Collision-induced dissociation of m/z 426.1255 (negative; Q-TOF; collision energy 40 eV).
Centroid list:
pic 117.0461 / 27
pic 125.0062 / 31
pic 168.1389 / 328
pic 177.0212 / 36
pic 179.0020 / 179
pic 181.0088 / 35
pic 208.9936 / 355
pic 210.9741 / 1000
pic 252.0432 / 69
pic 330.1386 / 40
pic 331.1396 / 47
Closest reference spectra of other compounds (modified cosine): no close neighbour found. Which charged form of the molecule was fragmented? [M+HCOO]-. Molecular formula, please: C18H24ClN3O2S. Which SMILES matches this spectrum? CC1CCCC(NC(=O)CS(=O)Cc2cn3cc(Cl)ccc3n2)C1C.
